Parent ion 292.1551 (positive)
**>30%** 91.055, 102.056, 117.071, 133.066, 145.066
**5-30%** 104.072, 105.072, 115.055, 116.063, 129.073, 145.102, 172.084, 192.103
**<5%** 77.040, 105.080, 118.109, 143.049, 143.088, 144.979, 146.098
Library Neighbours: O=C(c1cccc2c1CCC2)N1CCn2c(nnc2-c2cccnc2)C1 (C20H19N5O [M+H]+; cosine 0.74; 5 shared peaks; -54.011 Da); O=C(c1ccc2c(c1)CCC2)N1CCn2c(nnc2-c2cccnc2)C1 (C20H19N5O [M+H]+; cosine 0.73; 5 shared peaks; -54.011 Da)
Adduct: [M+H]+
Formula: C16H21NO4
Fragments: 145.066 C10H9O+, 133.066 C9H9O+, 117.071 C9H9+, 102.056 C4H8NO2+, 91.055 C7H7+
Diagnostic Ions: 91.055 = benzyl/tropylium
Smiles: CCN(CC(=O)O)C(=O)C1CCCOC1c1ccccc1
Instrument: Bruker timsTOF Pro 2
Collision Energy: 40 eV
